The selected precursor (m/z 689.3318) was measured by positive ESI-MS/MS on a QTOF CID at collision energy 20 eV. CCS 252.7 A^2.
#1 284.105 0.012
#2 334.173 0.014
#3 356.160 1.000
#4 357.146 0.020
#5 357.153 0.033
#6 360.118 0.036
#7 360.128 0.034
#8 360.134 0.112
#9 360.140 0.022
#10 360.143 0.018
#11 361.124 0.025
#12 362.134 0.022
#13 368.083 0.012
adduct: [2M+Na]+
formula: C18H19N7
fragments: 356.160 C18H19N7Na+
smiles: Cn1ncc2c(NC3CCCN(c4ccccc4C#N)C3)ncnc21
